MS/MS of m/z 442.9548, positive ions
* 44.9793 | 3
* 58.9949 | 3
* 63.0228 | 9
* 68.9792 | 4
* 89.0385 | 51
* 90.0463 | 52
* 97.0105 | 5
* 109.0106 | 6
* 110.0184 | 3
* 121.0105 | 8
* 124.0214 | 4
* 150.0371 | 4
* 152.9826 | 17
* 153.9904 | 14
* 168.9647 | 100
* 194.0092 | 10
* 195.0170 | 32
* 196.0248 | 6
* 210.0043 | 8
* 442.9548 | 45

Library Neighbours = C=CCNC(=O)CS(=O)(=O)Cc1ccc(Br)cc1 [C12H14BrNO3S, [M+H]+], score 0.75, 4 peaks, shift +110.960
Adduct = [M+H]+
Formula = C16H15BrN2O2S3
Precursor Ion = C16H16BrN2O2S3+
Smiles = Cc1nc(-c2cc(S(=O)(=O)NCc3ccc(Br)cc3)c(C)s2)cs1
Instrument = Orbitrap ID-X, MSn scans merged into one pseudo-MS2
Collision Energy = merged NCE 20/40/45/60
